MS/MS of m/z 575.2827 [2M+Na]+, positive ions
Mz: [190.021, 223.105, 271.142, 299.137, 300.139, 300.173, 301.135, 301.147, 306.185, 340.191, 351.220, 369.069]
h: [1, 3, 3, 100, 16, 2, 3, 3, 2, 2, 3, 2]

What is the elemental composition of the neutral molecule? C15H20N2O3
Note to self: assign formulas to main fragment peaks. 299.137 C15H20N2NaO3+
Predicted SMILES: COC1CCN(C(=O)c2ccnc(OC3CCC3)c2)C1
Which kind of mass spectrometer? Bruker timsTOF Pro 2
Energy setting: 40 eV
Collision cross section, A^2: 250.4
